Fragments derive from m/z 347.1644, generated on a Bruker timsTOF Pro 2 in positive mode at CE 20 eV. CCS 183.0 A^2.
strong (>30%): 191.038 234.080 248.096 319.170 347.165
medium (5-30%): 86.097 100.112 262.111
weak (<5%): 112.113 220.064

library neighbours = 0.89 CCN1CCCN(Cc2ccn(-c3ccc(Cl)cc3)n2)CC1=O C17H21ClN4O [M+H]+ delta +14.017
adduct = [M+H]+
formula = C18H23ClN4O
smiles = CCCN1CCCN(Cc2ccn(-c3ccc(Cl)cc3)n2)CC1=O
